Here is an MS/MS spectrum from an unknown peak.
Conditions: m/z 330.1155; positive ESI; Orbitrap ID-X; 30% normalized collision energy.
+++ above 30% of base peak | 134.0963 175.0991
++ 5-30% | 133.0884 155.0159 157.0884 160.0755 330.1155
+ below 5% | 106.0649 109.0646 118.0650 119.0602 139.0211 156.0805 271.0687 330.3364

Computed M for [M+H]+: 330.1155 - 1.0073 = 329.1082
Of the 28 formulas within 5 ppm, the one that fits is C18H19NO3S (-1.0 ppm, RDBE 10).
Going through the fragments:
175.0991 C11H13NO+, loss of C7H7O2S
160.0755 C10H10NO+, loss of C8H10O2S
155.0159 C7H7O2S+, loss of C11H13NO
134.0963 C9H12N+, loss of C9H8O3S
133.0884 C9H11N+, loss of C9H9O3S
Here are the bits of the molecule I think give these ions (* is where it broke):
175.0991 *CC(=O)N1c2ccccc2CC1C
160.0755 *C(=O)N1c2ccccc2CC1C
155.0159 *S(=O)(=O)c1ccc(C)cc1
134.0963 *N1c2ccccc2CC1C
The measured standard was 2-methyl-1-{[(4-methylphenyl)sulfonyl]acetyl}indoline (C18H19NO3S), SMILES Cc1ccc(S(=O)(=O)CC(=O)N2c3ccccc3CC2C)cc1.
